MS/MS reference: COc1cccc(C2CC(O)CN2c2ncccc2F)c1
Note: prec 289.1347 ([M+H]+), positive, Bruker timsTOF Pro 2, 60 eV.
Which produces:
strong (>30%): 96.025 [C5H3FN+] 115.055 [C9H7+] 116.062 [C9H8+] 127.055 [C10H7+] 137.051 [C7H6FN2+] 144.057 [C10H8O+]
medium (5-30%): 76.019 [C5H2N+] 98.040 [C5H5FN+]
Ion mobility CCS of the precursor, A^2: 162.6
